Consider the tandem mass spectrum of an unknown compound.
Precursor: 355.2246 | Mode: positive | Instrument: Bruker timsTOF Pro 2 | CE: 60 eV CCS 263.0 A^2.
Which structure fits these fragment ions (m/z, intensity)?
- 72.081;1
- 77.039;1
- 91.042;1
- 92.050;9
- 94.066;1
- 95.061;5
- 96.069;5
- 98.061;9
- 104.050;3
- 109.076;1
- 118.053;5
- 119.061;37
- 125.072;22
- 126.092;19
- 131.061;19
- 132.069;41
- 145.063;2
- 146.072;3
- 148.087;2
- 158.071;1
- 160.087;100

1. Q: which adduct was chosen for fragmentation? [M+H]+
2. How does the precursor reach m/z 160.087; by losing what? C10H17N3O
3. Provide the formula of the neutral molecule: C19H26N6O
4. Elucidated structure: CCN1CCOC(CNc2nc3ccccc3n2C)C1c1ccnn1C
5. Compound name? N-{[(2S,3S)-4-ethyl-3-(1-methyl-1H-pyrazol-5-yl)morpholin-2-yl]methyl}-1-methyl-1H-1,3-benzodiazol-2-amine
